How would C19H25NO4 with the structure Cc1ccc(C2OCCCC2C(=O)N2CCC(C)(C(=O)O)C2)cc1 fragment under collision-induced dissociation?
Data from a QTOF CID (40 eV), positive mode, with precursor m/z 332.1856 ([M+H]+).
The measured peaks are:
BEGIN PEAKS
84.0818:98 (C5H10N+)
105.0708:48 (C8H9+)
128.0716:100 (C6H10NO2+)
131.0866:90 (C10H11+)
147.0813:22 (C10H11O+)
156.0666:19 (C7H10NO3+)
159.0812:77 (C11H11O+)
232.1341:44 (C14H18NO2+)
END PEAKS
